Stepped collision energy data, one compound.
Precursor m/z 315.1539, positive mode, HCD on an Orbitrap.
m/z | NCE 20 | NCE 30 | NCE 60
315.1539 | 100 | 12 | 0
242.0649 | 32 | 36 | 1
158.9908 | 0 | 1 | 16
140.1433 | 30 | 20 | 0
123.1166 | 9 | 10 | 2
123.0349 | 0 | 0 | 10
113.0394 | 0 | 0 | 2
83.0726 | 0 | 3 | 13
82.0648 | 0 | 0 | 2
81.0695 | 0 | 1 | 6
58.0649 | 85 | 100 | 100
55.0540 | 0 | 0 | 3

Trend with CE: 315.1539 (C15H24FN2O2S+) dominant early, 58.0649 (C3H8N+) dominant late.
- Adduct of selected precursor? [M+H]+
- Based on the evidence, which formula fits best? C15H23FN2O2S
- Chemical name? 2-fluoro-N-(2,2,6,6-tetramethylpiperidin-4-yl)benzenesulfonamide
- Inferred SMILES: CC1(C)CC(NS(=O)(=O)c2ccccc2F)CC(C)(C)N1
